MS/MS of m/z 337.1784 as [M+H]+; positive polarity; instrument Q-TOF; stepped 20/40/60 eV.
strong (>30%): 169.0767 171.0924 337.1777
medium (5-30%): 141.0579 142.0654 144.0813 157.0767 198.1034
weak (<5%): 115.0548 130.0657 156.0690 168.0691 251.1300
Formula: C18H20N6O
Groups: methoxy; tertiary amine; pyridine; pyrrolidine
Smiles: c1cccnc1-c1ccc(CN2CC(OC)C(c3c[nH]nn3)C2)cn1
